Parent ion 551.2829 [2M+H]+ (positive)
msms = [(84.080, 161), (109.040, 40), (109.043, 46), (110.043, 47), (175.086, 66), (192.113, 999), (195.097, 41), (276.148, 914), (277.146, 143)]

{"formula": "C13H17N5O2", "precursor_ion": "C26H35N10O4+", "groups": "amide; pyrazole", "smiles": "Cc1c[nH]nc1C(=O)NC1CCCC1Oc1cn[nH]c1", "instrument": "Bruker timsTOF Pro 2", "collision_energy": "40 eV", "ccs": "222.8"}
